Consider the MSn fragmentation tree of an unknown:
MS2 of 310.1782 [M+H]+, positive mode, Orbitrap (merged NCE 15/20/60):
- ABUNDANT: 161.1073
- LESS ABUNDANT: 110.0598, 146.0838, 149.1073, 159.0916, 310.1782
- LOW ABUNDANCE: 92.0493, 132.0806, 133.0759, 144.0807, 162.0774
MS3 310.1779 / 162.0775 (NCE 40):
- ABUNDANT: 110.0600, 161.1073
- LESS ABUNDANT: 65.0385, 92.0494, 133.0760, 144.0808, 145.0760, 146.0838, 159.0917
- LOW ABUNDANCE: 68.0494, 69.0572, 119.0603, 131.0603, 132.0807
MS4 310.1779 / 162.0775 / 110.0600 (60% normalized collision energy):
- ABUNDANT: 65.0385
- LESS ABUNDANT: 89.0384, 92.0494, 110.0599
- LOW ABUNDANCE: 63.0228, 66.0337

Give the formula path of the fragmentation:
C16H20N7+, minus C9H12N2 gives C7H8N5+
{"formula": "C16H19N7", "smiles": "Cn1cnc2c(NCc3cccnc3N3CCCC3)ncnc21"}
